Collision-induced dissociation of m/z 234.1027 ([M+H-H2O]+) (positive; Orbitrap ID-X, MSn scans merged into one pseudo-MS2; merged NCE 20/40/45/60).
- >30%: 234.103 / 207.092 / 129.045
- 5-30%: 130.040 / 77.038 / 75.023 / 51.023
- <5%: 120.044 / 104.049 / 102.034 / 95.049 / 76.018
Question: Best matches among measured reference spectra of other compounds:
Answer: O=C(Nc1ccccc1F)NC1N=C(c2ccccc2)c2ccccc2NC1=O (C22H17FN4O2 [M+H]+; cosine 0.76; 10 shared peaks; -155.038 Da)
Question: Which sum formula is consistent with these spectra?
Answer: C15H13N3O
Question: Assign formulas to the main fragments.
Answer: 207.092 C14H11N2+; 129.045 C8H5N2+; 75.023 C6H3+
Question: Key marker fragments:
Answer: 77.038 = phenyl
Question: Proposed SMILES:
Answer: NC1N=C(c2ccccc2)c2ccccc2NC1=O
